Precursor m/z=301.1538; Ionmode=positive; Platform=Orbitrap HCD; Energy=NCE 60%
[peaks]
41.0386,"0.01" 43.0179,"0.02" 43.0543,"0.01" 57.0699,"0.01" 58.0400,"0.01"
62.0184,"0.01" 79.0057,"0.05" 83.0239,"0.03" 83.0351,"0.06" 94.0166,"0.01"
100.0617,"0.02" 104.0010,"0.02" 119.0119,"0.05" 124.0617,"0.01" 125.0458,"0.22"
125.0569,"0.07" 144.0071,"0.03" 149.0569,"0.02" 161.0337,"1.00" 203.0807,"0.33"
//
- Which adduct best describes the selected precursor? [M+H]+
- Determine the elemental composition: C12H21ClN6O
- Report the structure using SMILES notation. CCCCN(NC(C)=O)c1nc(Cl)nc(NC(C)C)n1
